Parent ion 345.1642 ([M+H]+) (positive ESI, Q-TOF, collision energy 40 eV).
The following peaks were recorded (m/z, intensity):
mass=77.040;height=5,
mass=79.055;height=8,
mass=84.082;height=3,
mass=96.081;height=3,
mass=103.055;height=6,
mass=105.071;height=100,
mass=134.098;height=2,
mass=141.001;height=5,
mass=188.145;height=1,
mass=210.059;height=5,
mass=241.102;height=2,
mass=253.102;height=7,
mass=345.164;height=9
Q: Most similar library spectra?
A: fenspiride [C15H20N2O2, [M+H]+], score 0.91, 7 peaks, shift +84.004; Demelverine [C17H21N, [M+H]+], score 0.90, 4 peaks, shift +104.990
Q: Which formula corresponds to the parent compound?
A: C19H24N2O2S
Q: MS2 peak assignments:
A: 253.102 C12H17N2O2S+; 210.059 C10H12NO2S+; 141.001 C6H5O2S+; 105.071 C8H9+; 103.055 C8H7+; 84.082 C5H10N+; 79.055 C6H7+; 77.040 C6H5+
Q: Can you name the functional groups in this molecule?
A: tertiary amine, sulfonamide, benzene ring, pyrrolidine
Q: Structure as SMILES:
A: S(=O)(=O)(NCC1CCN(CCc2ccccc2)C1)c1ccccc1
